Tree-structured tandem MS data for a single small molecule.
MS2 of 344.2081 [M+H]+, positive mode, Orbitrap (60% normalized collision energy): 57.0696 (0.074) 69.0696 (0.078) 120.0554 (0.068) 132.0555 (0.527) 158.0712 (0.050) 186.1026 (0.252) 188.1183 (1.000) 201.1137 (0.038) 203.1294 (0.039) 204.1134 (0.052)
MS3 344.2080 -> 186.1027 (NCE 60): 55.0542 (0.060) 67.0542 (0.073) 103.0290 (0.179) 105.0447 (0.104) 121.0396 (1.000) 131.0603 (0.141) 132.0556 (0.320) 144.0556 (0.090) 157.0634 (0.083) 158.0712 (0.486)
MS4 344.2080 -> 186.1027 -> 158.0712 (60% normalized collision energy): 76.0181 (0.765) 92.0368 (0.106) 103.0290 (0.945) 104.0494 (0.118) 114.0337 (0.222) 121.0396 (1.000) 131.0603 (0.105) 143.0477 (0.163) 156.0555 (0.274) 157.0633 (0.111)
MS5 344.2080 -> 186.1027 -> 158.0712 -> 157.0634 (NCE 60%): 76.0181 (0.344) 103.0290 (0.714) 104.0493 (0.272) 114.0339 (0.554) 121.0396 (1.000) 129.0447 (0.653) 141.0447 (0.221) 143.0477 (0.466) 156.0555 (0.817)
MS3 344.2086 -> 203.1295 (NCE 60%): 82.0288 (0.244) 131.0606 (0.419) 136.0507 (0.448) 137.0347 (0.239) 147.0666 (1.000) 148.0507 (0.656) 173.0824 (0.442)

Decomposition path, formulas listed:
C18H26N5O2+ -(C7H11NO2)-> C11H15N4+
formula	C18H25N5O2
smiles	CC(C)(C)C(=O)NCc1nc(-c2ccc(N3CCCCC3)nc2)no1
